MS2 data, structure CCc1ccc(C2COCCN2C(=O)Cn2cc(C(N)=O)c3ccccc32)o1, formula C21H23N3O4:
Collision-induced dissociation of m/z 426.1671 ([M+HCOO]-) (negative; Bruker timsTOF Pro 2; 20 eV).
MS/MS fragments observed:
#m/z,интенсивность,отнесение
87.009,4,
89.025,13,
116.050,3,C8H6N-
173.072,5,C10H9N2O-
217.062,77,
380.161,100,C21H22N3O4-
426.167,10,
